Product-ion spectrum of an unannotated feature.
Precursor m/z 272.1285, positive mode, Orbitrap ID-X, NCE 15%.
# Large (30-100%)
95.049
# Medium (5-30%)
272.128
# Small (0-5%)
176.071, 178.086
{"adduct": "[M+H]+", "formula": "C16H17NO3", "groups": "carboxylic acid, tertiary amine, benzene ring, furan", "smiles": "Cc1ccoc1CN1CCc2c(cccc2C(=O)O)C1"}
